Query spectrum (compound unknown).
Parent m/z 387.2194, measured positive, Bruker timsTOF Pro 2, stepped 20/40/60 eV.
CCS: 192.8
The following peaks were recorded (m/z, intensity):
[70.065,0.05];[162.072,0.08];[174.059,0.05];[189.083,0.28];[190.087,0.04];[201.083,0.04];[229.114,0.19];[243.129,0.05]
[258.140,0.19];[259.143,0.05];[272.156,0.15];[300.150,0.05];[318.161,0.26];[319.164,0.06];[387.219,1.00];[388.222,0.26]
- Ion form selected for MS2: [M+H]+
- Composition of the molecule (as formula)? C21H27FN4O2
- What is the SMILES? C1c2c(cnn2-c2ccc(F)cc2)CN(C(=O)COC2(C)CNC2)CC1(C)C
